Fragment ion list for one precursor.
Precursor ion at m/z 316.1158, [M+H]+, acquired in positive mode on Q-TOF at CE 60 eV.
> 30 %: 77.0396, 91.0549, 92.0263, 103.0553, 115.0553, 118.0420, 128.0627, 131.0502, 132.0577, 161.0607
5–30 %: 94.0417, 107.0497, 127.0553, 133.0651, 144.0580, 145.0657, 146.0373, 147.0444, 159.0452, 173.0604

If [M+H]+ is correct, the neutral compound is 316.1158 - 1.0073 = 315.1085 Da.
Of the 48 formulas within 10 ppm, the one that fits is C15H16F3NO3 (+0.9 ppm, RDBE 7).
Product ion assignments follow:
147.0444 C9H7O2+, loss of C6H10F3NO
133.0651 C9H9O+, loss of C6H8F3NO2
107.0497 C7H7O+, loss of C8H10F3NO2
94.0417 C6H6O+, loss of C9H11F3NO2
Cleaved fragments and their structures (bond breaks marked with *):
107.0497 *c1ccc(OC)cc1*
Our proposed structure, COc1ccc2c(c1)C1(CCO2)CC1C(=O)NCC(F)(F)F, matches the formula C15H16F3NO3.
